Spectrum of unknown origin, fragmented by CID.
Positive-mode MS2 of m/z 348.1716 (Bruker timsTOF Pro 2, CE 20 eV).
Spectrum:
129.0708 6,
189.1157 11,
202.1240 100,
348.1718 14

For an [M+H]+ ion, the uncharged species has mass 348.1716 - 1.0073 = 347.1643 Da.
There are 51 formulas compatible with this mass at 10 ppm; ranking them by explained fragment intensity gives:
C14H21N9S +0.8 ppm, 100%
C21H21N3O2 +2.7 ppm, 100%
C16H22ClN7 +5.2 ppm, 100%
Explained-intensity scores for C21H21N3O2 and C14H21N9S are indistinguishable; the molecular formula is C21H21N3O2 (+2.7 ppm, RDBE 13).
Main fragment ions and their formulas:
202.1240 C13H16NO+, loss of C8H6N2O
189.1157 C12H15NO+, loss of C9H7N2O
129.0708 C10H9+, loss of C11H13N3O2
Interpreted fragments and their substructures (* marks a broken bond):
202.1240 *CN1CCOC2(CCc3ccccc32)C1
189.1157 *N1CCOC2(CCc3ccccc32)C1
129.0708 *CC1(*)CCc2ccccc21
Confirmed: c1ccc(-c2noc(CN3CCOC4(CCc5ccccc54)C3)n2)cc1 (C21H21N3O2).
